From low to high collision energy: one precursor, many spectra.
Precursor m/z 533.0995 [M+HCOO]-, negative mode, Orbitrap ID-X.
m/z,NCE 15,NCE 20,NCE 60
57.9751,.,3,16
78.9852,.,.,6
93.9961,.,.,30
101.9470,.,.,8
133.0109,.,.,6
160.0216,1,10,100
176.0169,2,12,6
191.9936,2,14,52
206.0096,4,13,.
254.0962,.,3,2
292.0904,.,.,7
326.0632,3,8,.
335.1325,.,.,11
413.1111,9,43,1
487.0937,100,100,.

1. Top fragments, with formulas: 487.0937 C22H23N4O3S3-, 93.9961 CH4NO2S-, 57.9751 CNS-
2. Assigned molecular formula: C22H24N4O3S3
3. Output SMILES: CS(=O)(=O)N1CCN(c2ccccc2NC(=O)CSc2nc(-c3ccccc3)cs2)CC1
